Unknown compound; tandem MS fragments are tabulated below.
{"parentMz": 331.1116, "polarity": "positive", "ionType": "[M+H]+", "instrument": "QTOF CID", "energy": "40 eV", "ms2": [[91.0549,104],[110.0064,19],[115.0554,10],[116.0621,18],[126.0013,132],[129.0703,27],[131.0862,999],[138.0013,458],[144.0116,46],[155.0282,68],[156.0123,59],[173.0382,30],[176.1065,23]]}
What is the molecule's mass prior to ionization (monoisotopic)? 330.1038
Formula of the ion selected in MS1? C17H19N2O3S+
Assign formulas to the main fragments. 155.0282 C6H7N2OS+, 138.0013 C6H4NOS+, 131.0862 C10H11+, 126.0013 C5H4NOS+, 91.0549 C7H7+
Which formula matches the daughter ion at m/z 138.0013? C6H4NOS+
Which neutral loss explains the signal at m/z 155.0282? C11H12O2
Diagnostic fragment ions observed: 91.0549 = benzyl/tropylium
Candidate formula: C17H18N2O3S
Equivalents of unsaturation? 10
Functional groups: carboxylic acid, amide, benzene ring, thiazole
SMILES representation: c1sc(CCNC(=O)C2CCCc3ccccc32)nc1C(=O)O
